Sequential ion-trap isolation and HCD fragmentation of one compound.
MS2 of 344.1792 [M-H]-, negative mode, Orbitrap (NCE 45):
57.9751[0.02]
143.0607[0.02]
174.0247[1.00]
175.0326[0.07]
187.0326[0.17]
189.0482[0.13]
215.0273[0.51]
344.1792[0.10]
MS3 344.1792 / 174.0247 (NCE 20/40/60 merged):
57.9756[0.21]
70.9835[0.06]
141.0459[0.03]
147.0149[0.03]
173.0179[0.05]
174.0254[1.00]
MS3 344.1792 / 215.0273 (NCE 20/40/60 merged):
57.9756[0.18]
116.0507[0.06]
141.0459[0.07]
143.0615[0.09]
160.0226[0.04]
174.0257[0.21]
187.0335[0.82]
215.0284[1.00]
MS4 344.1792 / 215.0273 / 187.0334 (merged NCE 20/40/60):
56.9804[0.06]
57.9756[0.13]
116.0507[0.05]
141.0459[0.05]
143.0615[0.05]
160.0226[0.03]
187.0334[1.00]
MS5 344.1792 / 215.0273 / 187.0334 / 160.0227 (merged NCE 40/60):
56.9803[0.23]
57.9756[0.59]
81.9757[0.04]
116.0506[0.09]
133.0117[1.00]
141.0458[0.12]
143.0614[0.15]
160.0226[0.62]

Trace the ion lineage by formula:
C19H26N3OS-, minus C10H20NO gives C9H6N2S-
C19H26N3OS-, minus C8H19N gives C11H7N2OS-, minus CO gives C10H7N2S-, minus CHN gives C9H6NS-
Formula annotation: C19H27N3OS. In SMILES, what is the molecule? C(C)(C)(CC(C)(C)C)NC(=O)CSc1ncc(-c2ccccc2)[nH]1. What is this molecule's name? 2-[(5-phenyl-1H-imidazol-2-yl)sulfanyl]-N-(2,4,4-trimethylpentan-2-yl)acetamide.
